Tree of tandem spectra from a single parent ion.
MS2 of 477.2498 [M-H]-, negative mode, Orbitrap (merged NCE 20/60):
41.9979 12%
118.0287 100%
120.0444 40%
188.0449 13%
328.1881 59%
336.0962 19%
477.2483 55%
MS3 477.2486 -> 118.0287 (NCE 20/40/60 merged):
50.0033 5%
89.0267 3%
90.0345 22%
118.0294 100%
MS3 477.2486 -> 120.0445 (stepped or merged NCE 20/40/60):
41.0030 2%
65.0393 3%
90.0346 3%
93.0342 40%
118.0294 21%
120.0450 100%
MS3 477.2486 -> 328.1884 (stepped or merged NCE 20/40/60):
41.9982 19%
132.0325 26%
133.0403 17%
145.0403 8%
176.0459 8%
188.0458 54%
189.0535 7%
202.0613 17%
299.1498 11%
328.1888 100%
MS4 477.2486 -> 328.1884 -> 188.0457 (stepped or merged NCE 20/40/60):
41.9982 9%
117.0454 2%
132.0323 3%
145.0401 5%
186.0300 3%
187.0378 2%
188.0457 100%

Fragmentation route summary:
C27H33N4O4- -(C9H9O2)-> C18H24N4O2- -(C9H18N)-> C9H6N3O2-
Predicted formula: C27H34N4O4. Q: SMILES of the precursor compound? CCC1CCCCN1CCCNC(=O)c1ccc2c(=O)n(Cc3ccc(OC)cc3)c(=O)[nH]c2c1.
